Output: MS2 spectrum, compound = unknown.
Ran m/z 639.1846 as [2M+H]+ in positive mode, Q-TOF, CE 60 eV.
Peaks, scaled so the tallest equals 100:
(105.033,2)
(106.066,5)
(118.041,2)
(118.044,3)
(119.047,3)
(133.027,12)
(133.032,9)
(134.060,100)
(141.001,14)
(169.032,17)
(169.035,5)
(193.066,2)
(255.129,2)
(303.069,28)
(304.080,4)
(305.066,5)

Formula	C16H17NO4S
Smiles	CCOc1ccc(S(=O)(=O)Cc2cccc(C(N)=O)c2)cc1
Name	3-[(4-ethoxybenzenesulfonyl)methyl]benzamide
